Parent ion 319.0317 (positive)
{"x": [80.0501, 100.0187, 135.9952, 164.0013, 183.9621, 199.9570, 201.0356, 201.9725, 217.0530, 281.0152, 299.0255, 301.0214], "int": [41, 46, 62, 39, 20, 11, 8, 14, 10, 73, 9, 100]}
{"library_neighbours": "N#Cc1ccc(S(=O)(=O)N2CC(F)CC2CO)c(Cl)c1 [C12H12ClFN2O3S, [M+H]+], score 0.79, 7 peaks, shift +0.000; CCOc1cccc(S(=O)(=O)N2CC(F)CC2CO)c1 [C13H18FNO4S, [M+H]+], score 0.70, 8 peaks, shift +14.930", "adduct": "[M+H]+", "formula": "C12H12ClFN2O3S", "precursor_ion": "C12H13ClFN2O3S+", "fragments": "301.0214 C12H11ClFN2O2S+; 135.9952 C7H3ClN+; 100.0187 C7H2N+", "rdbe": "7", "smiles": "C(#N)c1c(Cl)cccc1S(=O)(=O)N1CC(F)CC1CO", "instrument": "Bruker timsTOF Pro 2", "collision_energy": "stepped 20/40/60 eV", "ccs": "168.9"}
